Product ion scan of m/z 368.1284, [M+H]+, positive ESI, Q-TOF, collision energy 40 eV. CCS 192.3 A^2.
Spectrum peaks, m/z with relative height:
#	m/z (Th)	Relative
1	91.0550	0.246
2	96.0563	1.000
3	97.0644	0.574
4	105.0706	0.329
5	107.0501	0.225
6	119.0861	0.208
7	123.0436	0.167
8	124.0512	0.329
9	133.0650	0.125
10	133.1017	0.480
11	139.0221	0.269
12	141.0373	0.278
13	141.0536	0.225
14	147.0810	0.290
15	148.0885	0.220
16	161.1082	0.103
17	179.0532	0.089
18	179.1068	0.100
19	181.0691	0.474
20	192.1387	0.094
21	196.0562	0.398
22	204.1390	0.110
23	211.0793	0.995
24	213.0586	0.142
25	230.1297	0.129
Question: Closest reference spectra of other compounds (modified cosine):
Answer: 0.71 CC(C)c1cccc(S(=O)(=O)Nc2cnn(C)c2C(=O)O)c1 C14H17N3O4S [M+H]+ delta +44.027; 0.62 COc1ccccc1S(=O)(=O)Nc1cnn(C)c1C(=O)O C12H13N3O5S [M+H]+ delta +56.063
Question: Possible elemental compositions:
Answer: C16H21N3O5S (+2.5 ppm), C12H20F2N5O4P (-2.7 ppm), C14H24ClFN3O3P (-4.5 ppm), C16H22ClN5OS (-6.1 ppm), C15H20F3NO6 (-8.6 ppm); 97 CHNOPSFCl formulas within 10 ppm
Question: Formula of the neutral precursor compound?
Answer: C16H21N3O5S
Question: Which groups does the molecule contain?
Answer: carboxylic acid; methoxy; sulfonamide; benzene ring; pyrazole
Question: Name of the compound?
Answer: 4-(5-tert-butyl-2-methoxybenzenesulfonamido)-1-methyl-1H-pyrazole-5-carboxylic acid
Question: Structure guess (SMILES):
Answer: COc1ccc(C(C)(C)C)cc1S(=O)(=O)Nc1cnn(C)c1C(=O)O
